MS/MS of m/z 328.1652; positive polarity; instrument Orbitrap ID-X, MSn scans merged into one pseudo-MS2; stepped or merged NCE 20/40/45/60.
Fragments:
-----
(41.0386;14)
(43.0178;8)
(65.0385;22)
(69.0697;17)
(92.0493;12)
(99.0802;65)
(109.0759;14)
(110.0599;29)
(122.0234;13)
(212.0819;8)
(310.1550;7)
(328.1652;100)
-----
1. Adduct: [M+H]+
2. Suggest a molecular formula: C18H21N3O3
3. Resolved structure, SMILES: Cc1cccc(NC(=O)c2ccc(OCC3CCOCC3)nc2)n1
